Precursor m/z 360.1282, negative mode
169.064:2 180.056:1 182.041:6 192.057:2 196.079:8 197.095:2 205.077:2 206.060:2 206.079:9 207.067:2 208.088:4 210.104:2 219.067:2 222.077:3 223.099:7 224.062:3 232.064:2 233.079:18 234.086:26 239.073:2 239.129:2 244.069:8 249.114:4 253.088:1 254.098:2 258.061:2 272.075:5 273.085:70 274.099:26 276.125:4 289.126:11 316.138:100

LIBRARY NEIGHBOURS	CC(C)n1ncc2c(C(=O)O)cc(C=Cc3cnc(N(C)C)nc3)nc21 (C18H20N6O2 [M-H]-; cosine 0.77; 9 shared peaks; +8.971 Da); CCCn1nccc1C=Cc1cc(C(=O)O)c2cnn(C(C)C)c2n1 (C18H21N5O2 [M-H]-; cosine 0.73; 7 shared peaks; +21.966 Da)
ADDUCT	[M-H]-
CANDIDATE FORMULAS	C17H17F2N5O2 (+1.2 ppm), C11H23Cl2F2N7 (-1.5 ppm), C19H23NO4S (+1.9 ppm), C16H22ClF2N3O2 (-3.8 ppm), C17H26ClFNO2P (-5.2 ppm); 79 CHNOPSFCl formulas within 10 ppm
FORMULA	C17H17F2N5O2
GROUPS	carboxylic acid; pyridine; pyrazole
SMILES	CC(C)n1ncc2c(C(=O)O)cc(C=Cc3cn(C)nc3C(F)F)nc21
INSTRUMENT	Bruker timsTOF Pro 2
COLLISION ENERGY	40 eV
CCS	207.3
